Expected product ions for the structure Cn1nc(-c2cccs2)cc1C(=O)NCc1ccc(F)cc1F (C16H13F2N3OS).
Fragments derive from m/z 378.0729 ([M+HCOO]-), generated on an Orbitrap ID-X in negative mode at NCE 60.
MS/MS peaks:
abundant: 107.991	54.034. less abundant: 255.039	163.033	138.035	120.025	113.020	82.996	56.980	44.998. low abundance: 297.037	168.026	149.017	148.020	57.975	52.019	41.998.
